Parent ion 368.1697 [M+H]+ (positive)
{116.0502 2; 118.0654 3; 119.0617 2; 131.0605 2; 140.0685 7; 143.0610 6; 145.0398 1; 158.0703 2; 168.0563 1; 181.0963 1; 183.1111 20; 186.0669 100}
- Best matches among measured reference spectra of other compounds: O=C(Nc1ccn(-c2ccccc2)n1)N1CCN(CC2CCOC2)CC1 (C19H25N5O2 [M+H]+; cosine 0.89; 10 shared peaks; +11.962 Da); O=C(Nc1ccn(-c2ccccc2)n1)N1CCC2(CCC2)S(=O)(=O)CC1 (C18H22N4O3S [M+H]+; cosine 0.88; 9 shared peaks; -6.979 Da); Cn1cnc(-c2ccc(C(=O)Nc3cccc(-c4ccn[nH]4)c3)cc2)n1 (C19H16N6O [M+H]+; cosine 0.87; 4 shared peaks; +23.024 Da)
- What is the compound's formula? C17H20F3N5O
- Give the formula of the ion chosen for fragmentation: C17H21F3N5O+
- Which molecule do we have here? N-(1-phenyl-1H-pyrazol-3-yl)-4-(1,1,1-trifluoropropan-2-yl)piperazine-1-carboxamide
- Structural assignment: c1cccc(-n2ccc(NC(=O)N3CCN(C(C)C(F)(F)F)CC3)n2)c1
- Instrument: Bruker timsTOF Pro 2
- Collision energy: 40 eV
- Collision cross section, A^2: 189.7
